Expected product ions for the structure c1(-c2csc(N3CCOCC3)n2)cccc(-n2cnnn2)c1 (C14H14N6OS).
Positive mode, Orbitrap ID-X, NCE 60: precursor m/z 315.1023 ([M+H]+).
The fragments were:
**DOMINANT (>30%)** 131.0600,134.0181,148.0212,149.0291,174.0245 [C9H6N2S+],175.0323 [C9H7N2S+],190.0433,243.0702
